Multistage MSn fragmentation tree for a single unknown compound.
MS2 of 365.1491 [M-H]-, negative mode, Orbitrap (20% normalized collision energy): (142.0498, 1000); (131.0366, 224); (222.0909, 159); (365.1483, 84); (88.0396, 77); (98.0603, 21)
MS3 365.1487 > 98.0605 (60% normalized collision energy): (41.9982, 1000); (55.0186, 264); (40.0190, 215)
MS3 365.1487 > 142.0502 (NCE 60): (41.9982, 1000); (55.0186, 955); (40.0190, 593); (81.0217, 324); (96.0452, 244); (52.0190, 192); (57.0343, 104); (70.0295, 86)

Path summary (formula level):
C21H21N2O4- -(C16H13NO3)-> C5H8NO-
C21H21N2O4- -(C15H13NO)-> C6H8NO3-
{"formula": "C21H22N2O4", "class": "Organic acids and derivatives > Carboxylic acids and derivatives > Amino acids, peptides, and analogues", "smiles": "CC(NC(=O)CCn1ccc2ccc(OCc3ccccc3)cc21)C(=O)O"}
